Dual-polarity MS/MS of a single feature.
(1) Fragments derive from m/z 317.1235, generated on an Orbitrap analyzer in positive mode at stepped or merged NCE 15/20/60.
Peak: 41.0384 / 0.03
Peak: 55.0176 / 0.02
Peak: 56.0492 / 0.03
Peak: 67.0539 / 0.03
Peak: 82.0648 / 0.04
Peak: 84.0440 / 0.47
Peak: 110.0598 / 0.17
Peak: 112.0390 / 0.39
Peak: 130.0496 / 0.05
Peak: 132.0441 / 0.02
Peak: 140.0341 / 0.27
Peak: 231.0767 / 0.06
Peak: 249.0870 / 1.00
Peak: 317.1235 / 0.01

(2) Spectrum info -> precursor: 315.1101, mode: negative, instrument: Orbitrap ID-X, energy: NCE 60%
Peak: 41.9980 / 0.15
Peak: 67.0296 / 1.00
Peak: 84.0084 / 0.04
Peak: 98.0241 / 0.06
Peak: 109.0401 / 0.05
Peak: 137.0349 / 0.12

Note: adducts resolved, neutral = 316.1162 from 317.1235 as [M+H]+, 316.1174 from 315.1101 as [M-H]-.
formula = C15H16N4O4
fragments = from the [M-H]- precursor, 109.0401 C5H5N2O-, 98.0241 C4H4NO2-, 67.0296 C3H3N2-, 41.9980 CNO-
smiles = O=C(CN1C(=O)CCC1=O)NCC(c1ccco1)n1cccn1
